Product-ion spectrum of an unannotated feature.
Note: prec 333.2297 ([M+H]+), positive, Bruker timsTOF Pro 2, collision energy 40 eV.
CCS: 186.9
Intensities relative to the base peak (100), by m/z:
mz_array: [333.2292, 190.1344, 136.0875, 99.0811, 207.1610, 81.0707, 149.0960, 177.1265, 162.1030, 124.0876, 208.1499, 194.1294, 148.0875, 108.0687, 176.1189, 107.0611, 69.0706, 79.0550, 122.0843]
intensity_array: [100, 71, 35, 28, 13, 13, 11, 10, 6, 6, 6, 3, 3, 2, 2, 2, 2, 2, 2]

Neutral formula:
C18H28N4O2
Output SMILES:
Cc1cc(N2CCCC2CNC(=O)C2(C)CCOCC2)nc(C)n1
Q: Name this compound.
N-{[1-(2,6-dimethylpyrimidin-4-yl)pyrrolidin-2-yl]methyl}-4-methyloxane-4-carboxamide
